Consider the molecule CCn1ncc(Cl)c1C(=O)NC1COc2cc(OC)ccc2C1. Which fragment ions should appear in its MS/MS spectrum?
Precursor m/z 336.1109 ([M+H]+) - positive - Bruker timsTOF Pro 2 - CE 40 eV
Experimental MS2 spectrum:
79.055:4 103.006:9 103.055:15 105.071:20 107.051:5 128.985:28 131.038:6 135.081:66 137.060:18 148.052:4 157.017:14 163.076:100
CCS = 180.0
